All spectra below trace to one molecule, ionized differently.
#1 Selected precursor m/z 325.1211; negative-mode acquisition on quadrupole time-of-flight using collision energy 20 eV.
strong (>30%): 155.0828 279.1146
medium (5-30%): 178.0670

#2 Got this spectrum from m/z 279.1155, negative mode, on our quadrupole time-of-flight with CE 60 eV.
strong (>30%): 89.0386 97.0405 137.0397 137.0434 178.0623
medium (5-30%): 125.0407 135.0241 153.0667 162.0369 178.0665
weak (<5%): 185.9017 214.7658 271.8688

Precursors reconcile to 280.1229 from 325.1211 as [M+HCOO]-, 280.1228 from 279.1155 as [M-H]-.
Formula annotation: C14H17FN2O3. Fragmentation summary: from the [M-H]- precursor, 162.0369 C9H5FNO-, 97.0405 C4H5N2O-, 89.0386 C7H5-. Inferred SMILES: CC(O)CNC(=O)NC(C)c1cc2cccc(F)c2o1.
